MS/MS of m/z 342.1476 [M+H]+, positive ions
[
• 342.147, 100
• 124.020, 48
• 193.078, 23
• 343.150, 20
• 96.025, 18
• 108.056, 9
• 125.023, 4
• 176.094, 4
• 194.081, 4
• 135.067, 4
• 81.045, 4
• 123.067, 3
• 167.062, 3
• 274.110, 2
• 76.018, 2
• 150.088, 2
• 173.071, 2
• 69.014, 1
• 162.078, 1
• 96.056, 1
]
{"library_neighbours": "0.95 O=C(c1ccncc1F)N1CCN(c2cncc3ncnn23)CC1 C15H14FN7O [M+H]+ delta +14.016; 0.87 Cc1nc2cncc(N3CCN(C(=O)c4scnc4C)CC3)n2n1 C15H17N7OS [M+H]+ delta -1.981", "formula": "C16H16FN7O", "fragments": "193.078 C10H10FN2O+, 124.020 C6H3FNO+, 96.025 C5H3FN+", "name": "1-(3-fluoropyridine-4-carbonyl)-4-{2-methyl-[1,2,4]triazolo[1,5-a]pyrazin-5-yl}piperazine", "smiles": "Cc1nc2cncc(N3CCN(C(=O)c4ccncc4F)CC3)n2n1", "instrument": "Bruker timsTOF Pro 2", "collision_energy": "20/40/60 eV combined", "ccs": "182.7"}
